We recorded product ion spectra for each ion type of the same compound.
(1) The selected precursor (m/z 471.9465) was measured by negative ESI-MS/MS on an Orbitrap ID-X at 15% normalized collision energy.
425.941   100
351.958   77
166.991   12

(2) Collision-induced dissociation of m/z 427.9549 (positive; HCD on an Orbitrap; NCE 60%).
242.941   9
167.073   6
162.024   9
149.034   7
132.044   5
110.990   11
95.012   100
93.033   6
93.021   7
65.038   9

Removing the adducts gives 426.9483 from 471.9465 as [M+HCOO]-; 426.9476 from 427.9549 as [M+H]+.
Molecular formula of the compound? C14H10IN3O3S. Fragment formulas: from the [M+HCOO]- precursor, 425.941 C14H9IN3O3S-; 166.991 C6H3N2O2S-. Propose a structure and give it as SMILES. O=C(CSc1nnc(-c2ccco2)o1)Nc1ccc(I)cc1.
